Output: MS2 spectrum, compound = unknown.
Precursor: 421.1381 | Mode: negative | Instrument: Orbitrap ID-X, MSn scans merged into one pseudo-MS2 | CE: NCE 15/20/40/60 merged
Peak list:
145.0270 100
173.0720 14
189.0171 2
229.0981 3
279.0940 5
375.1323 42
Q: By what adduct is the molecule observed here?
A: [M+HCOO]-
Q: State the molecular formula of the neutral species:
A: C20H19F3N2O2
Q: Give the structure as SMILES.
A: CCC(=O)N1CCCc2ccc(NC(=O)c3ccccc3C(F)(F)F)cc21
